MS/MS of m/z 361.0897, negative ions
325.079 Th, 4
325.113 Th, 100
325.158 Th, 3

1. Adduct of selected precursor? [M+Cl]-
2. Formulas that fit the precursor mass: C11H17F3N4O4 (+0.3 ppm), C17H18N4OS (+0.5 ppm), C14H19FN4O2S (-3.0 ppm), C14H16F2N4O3 (+3.8 ppm), C16H22O5S (+4.6 ppm); 25 CHNOPSFCl formulas within 5 ppm
3. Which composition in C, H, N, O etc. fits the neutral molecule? C17H18N4OS
4. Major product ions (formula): 325.113 C17H17N4OS-
5. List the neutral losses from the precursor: ClH (hydrogen chloride) to 325.113
6. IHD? 11
7. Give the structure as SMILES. Cc1sc(-c2ccn[nH]2)cc1NC(=O)c1cccc(N(C)C)c1
8. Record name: 3-(DIMETHYLAMINO)-N-[2-METHYL-5-(1H-PYRAZOL-5-YL)THIOPHEN-3-YL]BENZAMIDE
9. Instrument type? Orbitrap ID-X
10. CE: NCE 15%
